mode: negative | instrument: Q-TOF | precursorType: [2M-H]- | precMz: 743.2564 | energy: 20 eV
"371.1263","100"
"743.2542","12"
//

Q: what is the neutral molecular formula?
C19H20N2O6
What's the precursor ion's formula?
C38H39N4O12-
Which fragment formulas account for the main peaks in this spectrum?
371.1263 C19H19N2O6-
